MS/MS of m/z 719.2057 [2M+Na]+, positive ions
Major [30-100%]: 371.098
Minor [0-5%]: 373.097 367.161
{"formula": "C16H20N4OS2", "instrument": "Bruker timsTOF Pro 2", "collision_energy": "40 eV", "ccs": "255.7"}
